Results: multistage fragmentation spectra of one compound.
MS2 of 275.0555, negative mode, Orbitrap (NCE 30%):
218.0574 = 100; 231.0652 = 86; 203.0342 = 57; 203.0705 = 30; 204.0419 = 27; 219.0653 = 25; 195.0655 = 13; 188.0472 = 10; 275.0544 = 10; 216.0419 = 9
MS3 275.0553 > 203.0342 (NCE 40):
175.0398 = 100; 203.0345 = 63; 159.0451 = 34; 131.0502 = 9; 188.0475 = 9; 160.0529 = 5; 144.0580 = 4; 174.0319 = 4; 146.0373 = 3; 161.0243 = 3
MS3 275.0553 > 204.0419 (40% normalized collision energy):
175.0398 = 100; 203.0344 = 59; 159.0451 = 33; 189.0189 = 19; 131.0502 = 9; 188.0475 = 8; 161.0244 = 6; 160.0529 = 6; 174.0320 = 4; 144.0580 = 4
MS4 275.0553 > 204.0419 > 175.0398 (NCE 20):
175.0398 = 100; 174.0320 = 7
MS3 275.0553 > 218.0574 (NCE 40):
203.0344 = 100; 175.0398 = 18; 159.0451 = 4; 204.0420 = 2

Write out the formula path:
C14H11O6- -(C3H4O2)-> C11H7O4-
C14H11O6- -(C3H3O2)-> C11H8O4- -(CHO)-> C10H7O3-
C14H11O6- -(C2HO2)-> C12H10O4-
{"adduct": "[M-H]-", "formula": "C14H12O6", "class": "Benzofuranones", "smiles": "COc1cc(O)c2c(c1)C1(OC2=O)C(C)=CC(=O)C1O", "name": "Talaroflavone"}
